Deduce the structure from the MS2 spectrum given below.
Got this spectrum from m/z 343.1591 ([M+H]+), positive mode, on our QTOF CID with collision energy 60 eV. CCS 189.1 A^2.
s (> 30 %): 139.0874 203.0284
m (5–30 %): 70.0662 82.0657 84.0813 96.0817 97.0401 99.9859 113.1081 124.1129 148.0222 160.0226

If [M+H]+ is correct, the neutral compound is 343.1591 - 1.0073 = 342.1518 Da.
For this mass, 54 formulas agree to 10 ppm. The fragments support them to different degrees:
C12H21F3N4O4 +1.0 ppm, 94%
C18H22N4OS +1.1 ppm, 100%
C10H18N10O4 +1.7 ppm, 94%
We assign C18H22N4OS, which fits the MS/MS peaks best (+1.1 ppm; RDBE = 10).
Going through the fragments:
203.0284 C10H7N2OS+, loss of C8H16N2
160.0226 C9H6NS+, loss of C9H17N3O
139.0874 C7H11N2O+, loss of C11H12N2S
124.1129 C8H14N+, loss of C10H9N3OS
97.0401 C4H5N2O+, loss of C14H18N2S
Pieces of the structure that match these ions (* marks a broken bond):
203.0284 *C(=O)Nc1cc(-c2ccccc2)ns1
160.0226 *c1cc(-c2ccccc2)ns1
124.1129 *CCC(C*)N1CCCC1
Which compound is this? N-(3-phenyl-1,2-thiazol-5-yl)-[1,3'-bipyrrolidine]-1'-carboxamide, C18H22N4OS, SMILES O=C(Nc1cc(-c2ccccc2)ns1)N1CCC(N2CCCC2)C1.
